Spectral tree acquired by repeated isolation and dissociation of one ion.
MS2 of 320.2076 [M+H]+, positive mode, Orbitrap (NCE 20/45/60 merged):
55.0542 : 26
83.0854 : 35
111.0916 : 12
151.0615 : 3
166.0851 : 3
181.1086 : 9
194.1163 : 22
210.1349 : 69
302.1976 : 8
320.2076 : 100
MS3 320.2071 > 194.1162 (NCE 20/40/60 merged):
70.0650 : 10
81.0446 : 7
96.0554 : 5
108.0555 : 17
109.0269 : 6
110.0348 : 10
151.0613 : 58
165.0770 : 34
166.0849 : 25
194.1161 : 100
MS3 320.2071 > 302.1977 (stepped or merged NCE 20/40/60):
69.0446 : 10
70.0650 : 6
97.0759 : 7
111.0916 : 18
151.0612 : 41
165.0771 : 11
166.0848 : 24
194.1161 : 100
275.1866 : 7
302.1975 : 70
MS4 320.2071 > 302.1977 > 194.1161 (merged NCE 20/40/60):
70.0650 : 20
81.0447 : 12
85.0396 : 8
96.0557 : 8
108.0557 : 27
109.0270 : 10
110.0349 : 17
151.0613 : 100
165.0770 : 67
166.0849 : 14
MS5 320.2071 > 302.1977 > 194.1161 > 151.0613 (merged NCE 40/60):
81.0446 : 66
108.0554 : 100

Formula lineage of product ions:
C16H26N5O2+ -(C7H12NO)-> C9H14N4O+
C16H26N5O2+ -(H2O)-> C16H24N5O+ -(C7H10N)-> C9H14N4O+ -(C3H7)-> C6H7N4O+
State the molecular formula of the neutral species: C16H25N5O2. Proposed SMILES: COc1nc(CNC(=O)C2CCCCC2)nc(N2CCCC2)n1.
